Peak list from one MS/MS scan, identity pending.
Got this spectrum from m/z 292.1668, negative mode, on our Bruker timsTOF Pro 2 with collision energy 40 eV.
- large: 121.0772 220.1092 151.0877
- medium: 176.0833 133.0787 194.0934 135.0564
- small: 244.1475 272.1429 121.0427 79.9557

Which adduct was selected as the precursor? [M-H]-
Give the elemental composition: C15H23N3O3
Canonical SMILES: CC=CCC(CO)NC(=O)c1c[nH]nc1C1CCOCC1
